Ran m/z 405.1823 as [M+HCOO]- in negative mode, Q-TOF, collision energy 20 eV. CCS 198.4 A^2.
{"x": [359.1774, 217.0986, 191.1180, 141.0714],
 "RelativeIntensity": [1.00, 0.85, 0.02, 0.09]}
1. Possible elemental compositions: C23H24N2O2 (+0.9 ppm), C20H28ClF3 (+2.6 ppm), C17H32ClF3S (-6.8 ppm); 57 CHNOPSFCl formulas within 10 ppm
2. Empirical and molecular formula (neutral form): C23H24N2O2
3. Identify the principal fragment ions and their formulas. 359.1774 C23H23N2O2-; 217.0986 C12H13N2O2-; 141.0714 C11H9-
4. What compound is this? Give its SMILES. O=C(CNC(=O)Cc1cccc2ccccc12)NCCCc1ccccc1
